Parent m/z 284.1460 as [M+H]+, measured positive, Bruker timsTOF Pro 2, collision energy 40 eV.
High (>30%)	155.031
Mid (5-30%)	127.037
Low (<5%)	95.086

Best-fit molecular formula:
C15H19F2NO2
Tentative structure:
Cc1cc(F)c(C(=O)N2CCCC2CC(C)O)cc1F
